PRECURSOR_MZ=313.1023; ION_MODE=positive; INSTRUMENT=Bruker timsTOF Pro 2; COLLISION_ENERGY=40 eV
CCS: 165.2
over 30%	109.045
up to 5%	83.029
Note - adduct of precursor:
[M+H]+
What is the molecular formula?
C14H17FN2O3S
Which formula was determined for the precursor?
C14H18FN2O3S+
Which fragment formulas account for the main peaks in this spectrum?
109.045 C7H6F+
Peaks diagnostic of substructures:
109.045 = fluorobenzyl
Connectivity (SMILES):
CC(C)(C)c1nc(CS(=O)(=O)Cc2ccc(F)cc2)no1
What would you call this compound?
5-tert-butyl-3-{[(4-fluorophenyl)methanesulfonyl]methyl}-1,2,4-oxadiazole
